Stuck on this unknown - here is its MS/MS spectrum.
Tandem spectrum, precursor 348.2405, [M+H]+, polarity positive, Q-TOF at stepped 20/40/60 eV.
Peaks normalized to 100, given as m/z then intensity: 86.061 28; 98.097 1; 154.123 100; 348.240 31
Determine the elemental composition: C18H29N5O2. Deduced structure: O=C(C1COCCN1C1CCCC1)N1CCC(Cn2cncn2)CC1.
